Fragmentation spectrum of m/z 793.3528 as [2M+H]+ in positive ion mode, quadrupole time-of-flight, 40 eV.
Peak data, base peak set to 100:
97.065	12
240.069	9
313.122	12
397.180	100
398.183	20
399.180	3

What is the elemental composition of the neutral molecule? C19H28N2O5S. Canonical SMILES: Cc1cc(C(=O)N2CCOC3(CCCOC3)C2)cc(S(=O)(=O)N(C)C)c1C.
